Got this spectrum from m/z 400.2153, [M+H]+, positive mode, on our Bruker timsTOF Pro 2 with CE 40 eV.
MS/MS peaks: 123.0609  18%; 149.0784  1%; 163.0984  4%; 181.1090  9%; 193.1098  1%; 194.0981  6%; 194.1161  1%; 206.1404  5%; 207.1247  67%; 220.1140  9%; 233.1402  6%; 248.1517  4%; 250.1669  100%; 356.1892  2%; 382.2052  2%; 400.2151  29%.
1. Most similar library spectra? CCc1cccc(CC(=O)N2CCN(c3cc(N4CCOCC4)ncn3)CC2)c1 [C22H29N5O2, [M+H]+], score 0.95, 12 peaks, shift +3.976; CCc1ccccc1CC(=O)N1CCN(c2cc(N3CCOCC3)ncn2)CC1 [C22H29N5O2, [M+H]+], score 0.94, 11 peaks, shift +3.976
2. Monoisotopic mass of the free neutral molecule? 399.2071
3. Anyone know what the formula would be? C21H26FN5O2
4. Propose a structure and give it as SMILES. Cc1ccc(F)c(CC(=O)N2CCN(c3cc(N4CCOCC4)ncn3)CC2)c1
